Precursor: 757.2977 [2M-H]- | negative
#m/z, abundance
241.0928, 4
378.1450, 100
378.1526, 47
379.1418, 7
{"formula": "C21H21N3O4", "instrument": "Bruker timsTOF Pro 2", "collision_energy": "40 eV", "ccs": "273.2"}
